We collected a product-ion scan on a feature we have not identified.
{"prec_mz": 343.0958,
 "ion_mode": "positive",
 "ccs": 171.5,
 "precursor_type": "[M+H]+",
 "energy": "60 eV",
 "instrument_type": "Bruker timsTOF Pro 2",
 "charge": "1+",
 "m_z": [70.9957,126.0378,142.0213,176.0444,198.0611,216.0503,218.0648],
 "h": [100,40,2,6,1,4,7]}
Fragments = 218.0648 C7H7F3N5+, 216.0503 C7H5F3N5+, 126.0378 C6H8NS+
Formula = C13H13F3N6S
Rdbe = 9
Smiles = CCc1nc(CN(C)c2cc(C(F)(F)F)nc3ncnn23)cs1
Name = N-[(2-ethyl-1,3-thiazol-4-yl)methyl]-N-methyl-5-(trifluoromethyl)-[1,2,4]triazolo[1,5-a]pyrimidin-7-amine
